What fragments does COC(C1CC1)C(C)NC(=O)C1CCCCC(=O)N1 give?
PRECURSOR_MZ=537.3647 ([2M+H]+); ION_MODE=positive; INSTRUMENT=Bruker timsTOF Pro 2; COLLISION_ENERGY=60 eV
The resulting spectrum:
181.0983 : 19%
167.0806 : 4%
157.0970 : 7%
153.1030 : 3%
136.0765 : 3%
126.0936 : 9%
112.0757 : 74%
98.0969 : 100%
94.0654 : 10%
81.0699 : 23%
79.0538 : 2%
Collision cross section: 244.0
